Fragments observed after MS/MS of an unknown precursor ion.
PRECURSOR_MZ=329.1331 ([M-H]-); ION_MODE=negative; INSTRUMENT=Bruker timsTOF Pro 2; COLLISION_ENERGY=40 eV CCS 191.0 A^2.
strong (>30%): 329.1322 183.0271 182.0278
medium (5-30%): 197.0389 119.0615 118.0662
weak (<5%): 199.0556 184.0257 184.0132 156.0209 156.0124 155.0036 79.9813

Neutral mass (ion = [M-H]-): 329.1331 + 1.0073 = 330.1404 Da.
Elemental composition C18H22N2O2S (+0.5 ppm, RDBE 9), picked from 59 formulas within 10 ppm.
Annotated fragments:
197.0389 C8H9N2O2S-, loss of C10H12
182.0278 C8H8NO2S-, loss of C10H13N
118.0662 C8H8N-, loss of C10H13NO2S
Fragmentation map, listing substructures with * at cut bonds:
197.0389 *NC(C)c1ccc(S(N)(=O)=O)cc1
182.0278 *C(C)c1ccc(S(N)(=O)=O)cc1
118.0662 *NC(C)c1ccc(*)cc1
The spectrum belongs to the C18H22N2O2S compound CC(NC1CCCc2ccccc21)c1ccc(S(N)(=O)=O)cc1.
